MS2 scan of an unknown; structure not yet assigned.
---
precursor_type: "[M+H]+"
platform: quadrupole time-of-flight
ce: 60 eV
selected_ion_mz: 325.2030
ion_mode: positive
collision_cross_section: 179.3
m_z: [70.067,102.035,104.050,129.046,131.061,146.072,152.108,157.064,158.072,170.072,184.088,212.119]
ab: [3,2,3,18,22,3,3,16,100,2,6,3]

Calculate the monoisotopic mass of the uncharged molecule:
324.1950
State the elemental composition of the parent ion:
C19H25N4O+
Determine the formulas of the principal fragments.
158.072 C9H8N3+, 131.061 C8H7N2+, 129.046 C8H5N2+
Peak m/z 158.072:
C9H8N3+
What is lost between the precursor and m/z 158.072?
C10H17NO
Best-fit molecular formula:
C19H24N4O
In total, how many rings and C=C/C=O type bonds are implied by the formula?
10
Substructures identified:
amide, aniline nitrogen, benzene ring, piperidine, pyrimidine
Which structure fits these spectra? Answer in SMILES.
CN(C(=O)C1CCC1)C1CCN(c2ncnc3ccccc23)CC1
